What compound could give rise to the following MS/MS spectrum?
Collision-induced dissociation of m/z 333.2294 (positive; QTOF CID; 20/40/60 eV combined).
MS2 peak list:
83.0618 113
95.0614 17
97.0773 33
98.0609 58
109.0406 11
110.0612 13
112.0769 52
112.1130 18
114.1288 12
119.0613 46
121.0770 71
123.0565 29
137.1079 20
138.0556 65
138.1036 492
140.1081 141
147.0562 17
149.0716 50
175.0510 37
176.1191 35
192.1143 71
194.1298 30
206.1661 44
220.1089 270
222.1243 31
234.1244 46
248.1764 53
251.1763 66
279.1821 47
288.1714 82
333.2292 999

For [M+H]+ the neutral molecule weighs 333.2294 - 1.0073 = 332.2221.
Within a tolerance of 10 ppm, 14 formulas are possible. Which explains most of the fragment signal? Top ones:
C16H33N2O3P -2.3 ppm, 81%
C18H28N4O2 +2.7 ppm, 100%
C11H25FN10O +7.3 ppm, 89%
The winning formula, C18H28N4O2, shows a +2.7 ppm deviation and RDBE 7.
Diagnostic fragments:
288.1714 C16H22N3O2+, loss of dimethylamine or ethylamine (C2H7N)
251.1763 C14H23N2O2+, loss of C4H6N2
220.1089 C11H14N3O2+, loss of C7H15N
192.1143 C10H14N3O+, loss of C8H15NO
140.1081 C8H14NO+, loss of C10H15N3O
138.1036 C7H12N3+, loss of C11H17NO2
138.0556 C7H8NO2+, loss of C11H21N3
121.0770 C7H9N2+, loss of C11H20N2O2
83.0618 C4H7N2+, loss of C14H22N2O2
Possible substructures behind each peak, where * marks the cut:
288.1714 *C(=O)CC(C(=O)N(CCC)CC1CC1)C(*)c1nccn1C
251.1763 *C1C(C(=O)N(CCC)CC2CC2)CC(=O)N1CC
220.1089 *C(=O)C1CC(=O)N(CC)C1c1nccn1C
192.1143 *C1CC(=O)N(CC)C1c1nccn1C
Best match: C1CC1CN(CCC)C(=O)C1CC(=O)N(CC)C1c1nccn1C [C18H28N4O2]
